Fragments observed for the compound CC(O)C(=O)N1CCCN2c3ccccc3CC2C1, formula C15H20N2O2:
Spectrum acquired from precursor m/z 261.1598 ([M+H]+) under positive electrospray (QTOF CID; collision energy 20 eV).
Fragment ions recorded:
tall (above 30% of base peak): 189.139,261.160
medium (5-30%): 130.087,144.081,146.097,170.097,187.123,243.150
short (below 5%): 161.108,233.129
